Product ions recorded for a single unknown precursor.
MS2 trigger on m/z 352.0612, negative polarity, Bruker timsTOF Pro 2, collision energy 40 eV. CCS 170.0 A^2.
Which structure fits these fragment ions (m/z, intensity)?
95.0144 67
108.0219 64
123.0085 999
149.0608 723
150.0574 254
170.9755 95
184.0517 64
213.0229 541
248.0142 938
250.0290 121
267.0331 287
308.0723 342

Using [M-H]-, the arithmetic 352.0612 + 1.0073 gives 353.0685 Da for M.
Tolerance 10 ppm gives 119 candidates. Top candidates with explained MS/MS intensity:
C13H21FNO3PS2 +0.1 ppm, 100%
C12H9F2N7O4 +0.2 ppm, 98%
C14H15N3O6S +0.9 ppm, 100%
C22H11NO4 -0.9 ppm, 98%
Parsimony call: C14H15N3O6S (+0.9 ppm, RDBE 9) beats C13H21FNO3PS2, which covers the fragments equally but needs more heteroatom kinds.
Fragments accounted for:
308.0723 C13H14N3O4S-, loss of carbon dioxide (CO2)
250.0290 C10H8N3O3S-, loss of C4H6O3
248.0142 C10H6N3O3S-, loss of C4H8O3
213.0229 C9H9O4S-, loss of C5H5N3O2
170.9755 C6H3O4S-, loss of C8H11N3O2
149.0608 C9H9O2-, loss of C5H5N3O4S
108.0219 C4H2N3O-, loss of C10H12O5S
Substructures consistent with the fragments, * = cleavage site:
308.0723 *c1c(NS(=O)(=O)c2cccc3c2OCCCO3)cnn1C
213.0229 *S(=O)(=O)c1cccc2c1OCCCO2
149.0608 *c1cccc2c1OCCCO2
This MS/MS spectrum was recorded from Cn1ncc(NS(=O)(=O)c2cccc3c2OCCCO3)c1C(=O)O, which has the formula C14H15N3O6S.
Isomers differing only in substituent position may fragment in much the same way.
